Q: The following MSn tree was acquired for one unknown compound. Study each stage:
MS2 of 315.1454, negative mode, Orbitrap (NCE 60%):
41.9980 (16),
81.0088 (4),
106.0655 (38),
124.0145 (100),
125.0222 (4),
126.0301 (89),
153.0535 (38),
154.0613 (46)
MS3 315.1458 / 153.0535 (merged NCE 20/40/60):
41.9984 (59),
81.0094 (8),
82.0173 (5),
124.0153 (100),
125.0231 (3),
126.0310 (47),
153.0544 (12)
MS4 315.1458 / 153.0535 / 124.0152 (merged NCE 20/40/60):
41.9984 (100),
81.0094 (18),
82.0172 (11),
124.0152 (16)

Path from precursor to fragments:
C16H19N4O3-, minus C10H12NO gives C6H7N3O2-, minus C2H5 gives C4H2N3O2-
Precursor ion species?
[M-H]-
Anyone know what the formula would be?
C16H20N4O3
Structure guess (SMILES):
CCOc1ncc(NC(=O)Nc2ccccc2C)c(OCC)n1
